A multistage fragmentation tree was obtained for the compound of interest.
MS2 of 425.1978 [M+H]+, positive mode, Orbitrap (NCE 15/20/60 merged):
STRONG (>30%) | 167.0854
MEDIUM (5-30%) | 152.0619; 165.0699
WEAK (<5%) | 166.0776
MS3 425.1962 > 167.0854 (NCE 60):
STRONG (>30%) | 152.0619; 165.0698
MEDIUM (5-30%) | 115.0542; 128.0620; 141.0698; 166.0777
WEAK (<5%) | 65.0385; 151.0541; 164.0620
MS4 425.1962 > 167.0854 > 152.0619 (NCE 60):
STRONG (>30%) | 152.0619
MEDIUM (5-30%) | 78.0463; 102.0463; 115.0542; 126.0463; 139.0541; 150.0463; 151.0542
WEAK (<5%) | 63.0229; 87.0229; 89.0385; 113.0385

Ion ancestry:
C26H25N4O2+ -(C13H14N4O2)-> C13H11+ -(CH3)-> C12H8+
1. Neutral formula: C26H24N4O2
2. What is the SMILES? O=C(c1n[nH]c(=O)c2ccccc12)N1CCN(C(c2ccccc2)c2ccccc2)CC1
3. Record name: 4-{[4-(diphenylmethyl)piperazin-1-yl]carbonyl}phthalazin-1(2H)-one
